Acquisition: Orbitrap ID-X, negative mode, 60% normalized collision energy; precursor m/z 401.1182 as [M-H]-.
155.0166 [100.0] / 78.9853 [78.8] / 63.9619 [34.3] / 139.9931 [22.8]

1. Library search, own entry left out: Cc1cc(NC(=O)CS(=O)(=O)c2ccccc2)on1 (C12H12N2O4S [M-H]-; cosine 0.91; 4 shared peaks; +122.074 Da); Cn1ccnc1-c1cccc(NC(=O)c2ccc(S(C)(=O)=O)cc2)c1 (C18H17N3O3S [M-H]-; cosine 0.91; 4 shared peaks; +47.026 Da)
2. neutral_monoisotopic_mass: 402.1249
3. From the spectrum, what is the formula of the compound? C20H22N2O5S
4. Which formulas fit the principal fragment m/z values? 155.0166 C7H7O2S-, 139.9931 C6H4O2S-, 78.9853 CH3O2S-, 63.9619 O2S-
5. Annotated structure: COc1ccc(S(C)(=O)=O)cc1C(=O)NC1CCN(Cc2ccccc2)C1=O
